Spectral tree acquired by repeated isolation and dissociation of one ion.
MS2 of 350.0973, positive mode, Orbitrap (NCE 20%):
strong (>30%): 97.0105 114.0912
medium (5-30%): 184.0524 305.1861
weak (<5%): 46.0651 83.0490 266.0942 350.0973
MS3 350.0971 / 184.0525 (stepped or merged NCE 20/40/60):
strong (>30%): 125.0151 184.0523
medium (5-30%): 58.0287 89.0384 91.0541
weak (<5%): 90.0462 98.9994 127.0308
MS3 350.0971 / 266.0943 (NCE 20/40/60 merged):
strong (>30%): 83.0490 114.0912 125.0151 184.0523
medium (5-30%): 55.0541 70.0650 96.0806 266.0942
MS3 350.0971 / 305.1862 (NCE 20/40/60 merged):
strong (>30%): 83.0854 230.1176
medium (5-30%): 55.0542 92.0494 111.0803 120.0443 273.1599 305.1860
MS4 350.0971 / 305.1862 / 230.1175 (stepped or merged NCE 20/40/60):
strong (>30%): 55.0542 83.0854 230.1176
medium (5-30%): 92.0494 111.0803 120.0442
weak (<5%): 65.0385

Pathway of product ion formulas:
C18H21ClNO2S+, minus C9H10OS gives C9H11ClNO+
C18H21ClNO2S+, minus C4H4S gives C14H17ClNO2+
ADDUCT: [M+H]+
FORMULA: C18H20ClNO2S
SMILES: O=C(Cc1ccccc1Cl)N(Cc1cccs1)C1CCOCC1
